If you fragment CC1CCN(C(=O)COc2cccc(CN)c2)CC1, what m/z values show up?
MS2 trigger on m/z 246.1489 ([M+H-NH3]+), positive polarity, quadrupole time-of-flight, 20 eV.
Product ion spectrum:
246.1493 (100), 121.0655 (46), 218.1540 (35), 98.0968 (34), 91.0545 (10), 93.0702 (6), 110.0968 (6), 111.1048 (3), 161.0609 (2)
